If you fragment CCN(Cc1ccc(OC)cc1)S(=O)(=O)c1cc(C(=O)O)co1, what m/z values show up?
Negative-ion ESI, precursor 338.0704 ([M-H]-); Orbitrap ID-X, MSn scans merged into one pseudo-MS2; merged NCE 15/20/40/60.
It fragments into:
{"ms2": [[64.9699, 100], [63.9621, 64], [228.0690, 60], [338.0690, 5]]}
